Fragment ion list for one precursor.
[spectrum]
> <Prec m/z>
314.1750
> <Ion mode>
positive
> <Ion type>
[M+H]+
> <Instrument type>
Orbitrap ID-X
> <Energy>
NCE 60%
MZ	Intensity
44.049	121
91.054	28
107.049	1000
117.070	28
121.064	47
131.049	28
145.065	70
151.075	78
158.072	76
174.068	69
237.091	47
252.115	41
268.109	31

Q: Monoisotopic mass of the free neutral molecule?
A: 313.1678
Q: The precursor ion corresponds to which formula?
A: C19H24NO3+
Q: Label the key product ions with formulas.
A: 151.075 C9H11O2+; 107.049 C7H7O+; 44.049 C2H6N+
Q: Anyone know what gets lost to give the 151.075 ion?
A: C10H13NO
Q: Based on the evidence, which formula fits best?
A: C19H23NO3
Q: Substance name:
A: Armepavine
Q: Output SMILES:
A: COc1cc2c(cc1OC)C(Cc1ccc(O)cc1)N(C)CC2
Q: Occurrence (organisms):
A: Nelumbo nucifera, Berberis integerrima, Berberis turcomanica and 7 more
